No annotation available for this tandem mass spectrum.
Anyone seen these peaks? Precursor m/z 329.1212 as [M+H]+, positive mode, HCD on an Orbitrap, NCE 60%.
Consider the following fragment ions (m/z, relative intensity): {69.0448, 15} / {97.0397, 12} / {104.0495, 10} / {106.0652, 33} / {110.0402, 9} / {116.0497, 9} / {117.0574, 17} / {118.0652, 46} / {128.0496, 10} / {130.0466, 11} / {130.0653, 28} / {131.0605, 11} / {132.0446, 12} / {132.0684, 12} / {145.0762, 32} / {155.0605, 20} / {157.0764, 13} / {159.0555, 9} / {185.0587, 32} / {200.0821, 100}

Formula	C17H14F2N4O
Smiles	c1(NC(=O)Nc2ccc(F)cc2F)cnn(C)c1-c1ccccc1
